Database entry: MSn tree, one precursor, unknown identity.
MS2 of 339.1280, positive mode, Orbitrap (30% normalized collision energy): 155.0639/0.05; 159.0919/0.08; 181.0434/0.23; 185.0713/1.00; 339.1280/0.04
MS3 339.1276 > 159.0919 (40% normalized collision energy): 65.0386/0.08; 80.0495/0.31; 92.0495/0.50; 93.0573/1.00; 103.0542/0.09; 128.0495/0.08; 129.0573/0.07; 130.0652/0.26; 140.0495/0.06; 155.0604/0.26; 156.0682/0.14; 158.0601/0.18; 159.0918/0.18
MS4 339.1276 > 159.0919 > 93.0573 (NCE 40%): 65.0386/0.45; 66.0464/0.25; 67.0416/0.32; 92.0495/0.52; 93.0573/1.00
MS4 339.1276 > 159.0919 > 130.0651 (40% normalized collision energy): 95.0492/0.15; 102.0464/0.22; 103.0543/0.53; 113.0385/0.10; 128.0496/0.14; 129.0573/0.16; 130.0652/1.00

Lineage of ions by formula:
C18H19N4OS+ -(C8H8N2OS)-> C10H11N2+ -(C4H4N)-> C6H7N+
C18H19N4OS+ -(C8H8N2OS)-> C10H11N2+ -(CH3N)-> C9H8N+
adduct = [M+H]+
formula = C18H18N4OS
smiles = O=C(Nc1nc2c(s1)CCCC2)c1cccn1Cc1ccncc1
